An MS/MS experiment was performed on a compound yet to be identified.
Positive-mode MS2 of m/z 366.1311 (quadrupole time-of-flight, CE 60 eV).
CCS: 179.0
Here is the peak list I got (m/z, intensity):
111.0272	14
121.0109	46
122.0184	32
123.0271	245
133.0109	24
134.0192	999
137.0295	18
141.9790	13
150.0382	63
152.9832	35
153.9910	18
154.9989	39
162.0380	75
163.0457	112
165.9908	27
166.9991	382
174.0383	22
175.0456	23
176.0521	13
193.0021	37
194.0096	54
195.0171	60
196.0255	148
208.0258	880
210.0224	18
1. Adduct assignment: [M+H]+
2. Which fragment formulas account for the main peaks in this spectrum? 208.0258 C10H10NS2+, 196.0255 C9H10NS2+, 194.0096 C9H8NS2+, 193.0021 C9H7NS2+, 150.0382 C8H8NS+
3. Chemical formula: C17H23N3O2S2
4. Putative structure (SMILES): Cc1nc(-c2ccc(CCNC(=O)CNC(=O)C(C)(C)C)s2)cs1
